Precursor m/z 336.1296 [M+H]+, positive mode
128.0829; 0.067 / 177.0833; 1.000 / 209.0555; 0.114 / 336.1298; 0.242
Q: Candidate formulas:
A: C15H24ClFNO2P (+1.8 ppm), C14H17N5O5 (-1.9 ppm), C15H18FN5OS (+2.1 ppm), C11H20F3NO7 (+9.4 ppm); 56 CHNOPSFCl formulas within 10 ppm
Q: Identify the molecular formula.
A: C15H18FN5OS
Q: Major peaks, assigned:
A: 209.0555 C10H10FN2S+, 177.0833 C10H10FN2+, 128.0829 C5H10N3O+
Q: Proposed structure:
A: CCn1c(CSc2nncn2CCOC)nc2cc(F)ccc21
Q: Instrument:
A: Bruker timsTOF Pro 2
Q: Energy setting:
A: 20 eV
Q: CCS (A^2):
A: 177.0
